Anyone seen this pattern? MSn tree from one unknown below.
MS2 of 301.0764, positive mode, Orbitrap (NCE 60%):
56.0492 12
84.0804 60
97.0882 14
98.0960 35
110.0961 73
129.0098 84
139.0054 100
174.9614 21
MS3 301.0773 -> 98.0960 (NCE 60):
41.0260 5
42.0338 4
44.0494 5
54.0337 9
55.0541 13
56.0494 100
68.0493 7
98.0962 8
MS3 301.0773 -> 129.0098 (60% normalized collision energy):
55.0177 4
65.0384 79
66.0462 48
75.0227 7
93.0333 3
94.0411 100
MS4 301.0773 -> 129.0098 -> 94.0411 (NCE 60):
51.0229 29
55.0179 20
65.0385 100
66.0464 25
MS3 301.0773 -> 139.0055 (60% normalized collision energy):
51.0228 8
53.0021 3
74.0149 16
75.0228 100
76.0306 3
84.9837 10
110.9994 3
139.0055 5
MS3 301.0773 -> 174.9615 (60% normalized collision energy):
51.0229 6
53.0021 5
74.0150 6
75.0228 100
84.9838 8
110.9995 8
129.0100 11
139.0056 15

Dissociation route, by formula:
C13H18ClN2O2S+ -(C7H6ClNO2S)-> C6H12N+
C13H18ClN2O2S+ -(C7H14N2)-> C6H4ClO2S+
What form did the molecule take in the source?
[M+H]+
Neutral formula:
C13H17ClN2O2S
Assigned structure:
O=S(=O)(c1cccc(Cl)c1)N1CC(N2CCCC2)C1
